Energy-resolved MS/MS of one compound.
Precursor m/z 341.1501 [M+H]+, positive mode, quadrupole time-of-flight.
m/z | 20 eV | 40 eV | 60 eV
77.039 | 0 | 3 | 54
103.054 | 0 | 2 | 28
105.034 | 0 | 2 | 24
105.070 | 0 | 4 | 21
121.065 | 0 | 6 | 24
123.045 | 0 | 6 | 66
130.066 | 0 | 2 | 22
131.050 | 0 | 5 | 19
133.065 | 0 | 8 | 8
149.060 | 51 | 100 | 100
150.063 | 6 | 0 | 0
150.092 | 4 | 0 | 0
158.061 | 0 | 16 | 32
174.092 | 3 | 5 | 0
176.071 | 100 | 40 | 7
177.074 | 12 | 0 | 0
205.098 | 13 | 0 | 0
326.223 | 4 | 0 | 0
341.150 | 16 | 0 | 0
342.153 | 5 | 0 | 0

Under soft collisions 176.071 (C10H10NO2+) leads; under hard collisions 149.060 (C9H9O2+) leads.
Question: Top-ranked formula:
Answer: C19H20N2O4
Question: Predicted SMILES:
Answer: O=C(NCc1ccc2c(c1)OCCO2)N1CCc2ccc(O)cc2C1
